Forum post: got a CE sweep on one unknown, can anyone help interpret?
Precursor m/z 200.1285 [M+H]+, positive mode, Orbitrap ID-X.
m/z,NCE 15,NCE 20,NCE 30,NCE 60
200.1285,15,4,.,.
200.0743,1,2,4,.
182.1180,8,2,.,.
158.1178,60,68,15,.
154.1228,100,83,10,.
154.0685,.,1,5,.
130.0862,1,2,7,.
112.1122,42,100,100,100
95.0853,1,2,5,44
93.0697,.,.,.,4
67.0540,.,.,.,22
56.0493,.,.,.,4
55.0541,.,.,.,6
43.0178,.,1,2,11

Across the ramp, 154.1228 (C9H16NO+) is the base peak at the low end and 112.1122 (C7H14N+) at the high end.
fragments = 158.1178 C8H16NO2+, 154.1228 C9H16NO+, 112.1122 C7H14N+, 95.0853 C7H11+, 67.0540 C5H7+, 43.0178 C2H3O+
formula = C10H17NO3
smiles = CC(=O)NC1(C(=O)O)CCCCCC1
